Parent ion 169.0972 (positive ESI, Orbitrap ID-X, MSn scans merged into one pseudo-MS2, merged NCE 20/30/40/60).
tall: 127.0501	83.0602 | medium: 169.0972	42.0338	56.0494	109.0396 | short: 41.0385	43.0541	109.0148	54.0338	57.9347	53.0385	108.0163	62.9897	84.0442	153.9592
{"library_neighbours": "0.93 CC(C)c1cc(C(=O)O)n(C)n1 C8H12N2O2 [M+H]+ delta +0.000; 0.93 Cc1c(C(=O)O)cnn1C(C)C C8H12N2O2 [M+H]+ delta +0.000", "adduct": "[M+H]+", "neutral_mass": "168.0899", "formula": "C8H12N2O2", "fragments": "127.0501 C5H7N2O2+, 109.0396 C5H5N2O+, 83.0602 C4H7N2+, 43.0541 C3H7+, 41.0385 C3H5+", "neutral_losses": "C3H6 (propene) to 127.0501", "rdbe": "4", "smiles": "Cc1nn(C(C)C)cc1C(=O)O"}
